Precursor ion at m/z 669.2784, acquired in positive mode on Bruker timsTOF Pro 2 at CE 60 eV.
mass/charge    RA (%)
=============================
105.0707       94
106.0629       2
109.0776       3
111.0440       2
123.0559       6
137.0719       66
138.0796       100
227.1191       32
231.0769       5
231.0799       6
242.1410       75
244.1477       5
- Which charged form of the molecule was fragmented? [2M+H]+
- Molecular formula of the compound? C17H22N2O3S
- Annotated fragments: 231.0799 C9H15N2O3S+, 227.1191 C14H15N2O+, 138.0796 C7H10N2O+, 137.0719 C7H9N2O+, 109.0776 C6H9N2+, 105.0707 C8H9+
- Predicted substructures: methoxy, aniline nitrogen, sulfonamide, benzene ring
- Structure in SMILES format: CCS(=O)(=O)Nc1ccc(NC(C)c2ccccc2)cc1OC
